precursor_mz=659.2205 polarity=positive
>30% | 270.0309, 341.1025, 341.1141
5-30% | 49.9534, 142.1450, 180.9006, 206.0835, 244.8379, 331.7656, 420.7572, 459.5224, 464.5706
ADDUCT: [2M+Na]+
FORMULA: C15H18N4O2S
GROUPS: methoxy; urea; benzene ring
SMILES: COc1cccc(Cc2nnc(NC(=O)NCC3CC3)s2)c1
NAME: 3-(cyclopropylmethyl)-1-{5-[(3-methoxyphenyl)methyl]-1,3,4-thiadiazol-2-yl}urea
INSTRUMENT: Bruker timsTOF Pro 2
COLLISION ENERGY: 60 eV
CCS: 237.3
